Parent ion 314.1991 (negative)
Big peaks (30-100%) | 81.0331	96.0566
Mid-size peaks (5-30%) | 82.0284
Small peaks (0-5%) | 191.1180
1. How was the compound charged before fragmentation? [M-H]-
2. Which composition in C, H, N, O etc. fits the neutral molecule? C17H25N5O
3. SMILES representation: CCc1nncn1CCNC(=O)NCc1c(C)cc(C)cc1C
4. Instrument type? Bruker timsTOF Pro 2
5. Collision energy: stepped 20/40/60 eV
6. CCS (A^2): 185.2
